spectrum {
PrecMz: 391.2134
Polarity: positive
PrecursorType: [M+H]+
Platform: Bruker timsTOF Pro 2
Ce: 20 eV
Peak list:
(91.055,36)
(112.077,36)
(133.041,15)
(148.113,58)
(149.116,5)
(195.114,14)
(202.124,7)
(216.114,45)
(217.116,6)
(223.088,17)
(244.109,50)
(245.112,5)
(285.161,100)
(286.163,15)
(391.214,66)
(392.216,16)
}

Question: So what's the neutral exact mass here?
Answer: 390.2056
Question: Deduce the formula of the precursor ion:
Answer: C23H27N4O2+
Question: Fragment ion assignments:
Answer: 285.161 C17H21N2O2+, 244.109 C13H14N3O2+, 148.113 C10H14N+
Question: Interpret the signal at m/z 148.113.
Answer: C10H14N+
Question: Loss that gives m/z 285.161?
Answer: C6H6N2
Question: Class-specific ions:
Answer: 91.055 = benzyl/tropylium
Question: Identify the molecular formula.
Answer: C23H26N4O2
Question: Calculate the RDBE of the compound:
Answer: 13
Question: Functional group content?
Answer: amide, nitrile, benzene ring, piperidine
Question: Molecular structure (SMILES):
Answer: Cn1cc(C#N)cc1C(=O)N1CCC(C(=O)N(Cc2ccccc2)C2CC2)CC1
